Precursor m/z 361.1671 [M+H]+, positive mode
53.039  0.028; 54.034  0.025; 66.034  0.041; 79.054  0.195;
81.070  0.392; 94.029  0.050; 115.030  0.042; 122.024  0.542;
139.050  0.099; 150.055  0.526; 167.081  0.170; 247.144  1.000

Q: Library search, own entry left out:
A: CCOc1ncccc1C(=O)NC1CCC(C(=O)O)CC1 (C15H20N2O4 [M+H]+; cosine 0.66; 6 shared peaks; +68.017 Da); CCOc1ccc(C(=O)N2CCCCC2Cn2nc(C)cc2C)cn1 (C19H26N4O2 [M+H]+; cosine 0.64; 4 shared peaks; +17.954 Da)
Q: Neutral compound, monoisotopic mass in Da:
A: 360.1598
Q: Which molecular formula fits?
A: C18H21FN4O3
Q: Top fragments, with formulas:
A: 247.144 C14H19N2O2+; 150.055 C8H8NO2+; 122.024 C6H4NO2+; 81.070 C6H9+; 79.054 C6H7+
Q: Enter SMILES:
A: CCOc1ccc(C(=O)NC2CCC(Oc3ncc(F)cn3)CC2)cn1
Q: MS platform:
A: Orbitrap ID-X, MSn scans merged into one pseudo-MS2
Q: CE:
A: stepped or merged NCE 15/20/40/60
